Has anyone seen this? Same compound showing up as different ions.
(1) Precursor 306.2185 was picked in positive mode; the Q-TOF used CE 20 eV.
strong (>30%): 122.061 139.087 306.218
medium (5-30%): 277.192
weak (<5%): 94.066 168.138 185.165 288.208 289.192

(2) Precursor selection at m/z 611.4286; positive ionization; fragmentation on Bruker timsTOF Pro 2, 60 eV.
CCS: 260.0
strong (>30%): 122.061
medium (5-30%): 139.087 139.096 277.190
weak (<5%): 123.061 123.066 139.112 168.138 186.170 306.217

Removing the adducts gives 305.2112 from 306.2185 as [M+H]+; 305.2107 from 611.4286 as [2M+H]+.
Formula	C17H27N3O2
Fragments	from the [2M+H]+ precursor, 306.217 C17H28N3O2+; 277.190 C16H25N2O2+; 139.112 C9H15O+; 139.087 C7H11N2O+; 122.061 C7H8NO+
Smiles	Cc1c[nH]c(=O)c(CNC(=O)C(CN)C2CCCCCC2)c1
